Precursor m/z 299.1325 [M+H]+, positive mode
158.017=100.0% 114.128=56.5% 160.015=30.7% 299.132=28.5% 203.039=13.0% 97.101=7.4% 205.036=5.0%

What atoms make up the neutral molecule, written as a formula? C15H20ClFN2O. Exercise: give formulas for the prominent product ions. 203.039 C8H9ClFN2O+; 158.017 C7H6ClFN+; 114.128 C7H16N+; 97.101 C7H13+. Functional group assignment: amide, aniline nitrogen, benzene ring, aryl fluoride, aryl chloride. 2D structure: CC1CCC(NC(=O)CNc2ccc(Cl)cc2F)CC1. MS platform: Bruker timsTOF Pro 2. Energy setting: 20 eV. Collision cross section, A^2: 175.4.
